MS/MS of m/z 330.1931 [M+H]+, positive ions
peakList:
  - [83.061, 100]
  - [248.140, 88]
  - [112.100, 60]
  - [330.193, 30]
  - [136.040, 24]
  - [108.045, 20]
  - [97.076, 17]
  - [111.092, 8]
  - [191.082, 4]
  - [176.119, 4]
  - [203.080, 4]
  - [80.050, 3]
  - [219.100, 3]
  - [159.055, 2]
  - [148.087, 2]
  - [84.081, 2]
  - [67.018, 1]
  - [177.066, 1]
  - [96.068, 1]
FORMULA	C17H23N5O2
PRECURSOR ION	C17H24N5O2+
FRAGMENTS	248.140 C13H18N3O2+; 136.040 C7H6NO2+; 112.100 C6H12N2+; 108.045 C6H6NO+; 83.061 C4H7N2+
RDBE	9
GROUPS	amide, tertiary amine, pyridine, piperazine, imidazole
SMILES	CCN1CCN(C(=O)c2cc(C)nc(O)c2)CC1c1nccn1C
INSTRUMENT	Bruker timsTOF Pro 2
COLLISION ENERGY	stepped 20/40/60 eV
CCS	179.2
